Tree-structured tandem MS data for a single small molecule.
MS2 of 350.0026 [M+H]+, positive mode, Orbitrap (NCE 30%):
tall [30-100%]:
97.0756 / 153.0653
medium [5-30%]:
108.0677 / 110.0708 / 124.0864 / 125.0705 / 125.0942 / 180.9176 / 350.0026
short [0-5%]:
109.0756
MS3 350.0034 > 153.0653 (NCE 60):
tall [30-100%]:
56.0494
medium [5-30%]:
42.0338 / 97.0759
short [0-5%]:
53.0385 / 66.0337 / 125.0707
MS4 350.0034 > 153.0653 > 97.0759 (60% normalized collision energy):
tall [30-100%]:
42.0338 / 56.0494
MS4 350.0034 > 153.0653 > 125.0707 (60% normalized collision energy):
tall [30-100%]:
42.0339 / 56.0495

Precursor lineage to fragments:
C11H13ClN3O4S2+ -(C4H4ClNO2S2)-> C7H9N2O2+ -(C2O2)-> C5H9N2+
C11H13ClN3O4S2+ -(C4H4ClNO2S2)-> C7H9N2O2+ -(CO)-> C6H9N2O+
Write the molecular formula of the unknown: C11H12ClN3O4S2. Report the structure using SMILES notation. Cc1c(C(NS(=O)(=O)c2ccc(Cl)s2)C(=O)O)cnn1C.
